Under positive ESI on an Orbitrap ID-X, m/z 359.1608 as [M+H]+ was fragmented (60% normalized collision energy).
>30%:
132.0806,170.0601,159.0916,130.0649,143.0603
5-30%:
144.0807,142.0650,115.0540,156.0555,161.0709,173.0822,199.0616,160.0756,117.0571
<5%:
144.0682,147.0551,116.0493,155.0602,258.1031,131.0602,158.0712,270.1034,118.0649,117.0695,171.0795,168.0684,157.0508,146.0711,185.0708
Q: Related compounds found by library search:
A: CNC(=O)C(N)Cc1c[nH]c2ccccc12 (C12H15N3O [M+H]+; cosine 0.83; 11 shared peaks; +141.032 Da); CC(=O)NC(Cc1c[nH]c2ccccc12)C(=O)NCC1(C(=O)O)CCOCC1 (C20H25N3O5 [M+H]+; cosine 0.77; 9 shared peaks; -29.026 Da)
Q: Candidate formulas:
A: C20H26N2S2 (-0.6 ppm), C20H18N6O (-1.9 ppm), C17H27O6P (-2.8 ppm), C15H26F3O4P (+4.0 ppm); 35 CHNOPSFCl formulas within 5 ppm
Q: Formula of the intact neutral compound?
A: C20H18N6O
Q: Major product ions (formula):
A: 170.0601 C11H8NO+, 159.0916 C10H11N2+, 156.0555 C9H6N3+, 144.0807 C10H10N+, 142.0650 C10H8N+, 132.0806 C9H10N+, 130.0649 C9H8N+, 115.0540 C9H7+
Q: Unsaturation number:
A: 15
Q: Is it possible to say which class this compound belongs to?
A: Indoles and derivatives / Tryptamines and derivatives
Q: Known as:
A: Rhosin
Q: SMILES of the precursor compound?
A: NC(Cc1c[nH]c2ccccc12)C(=O)NN=Cc1ccc2nccnc2c1
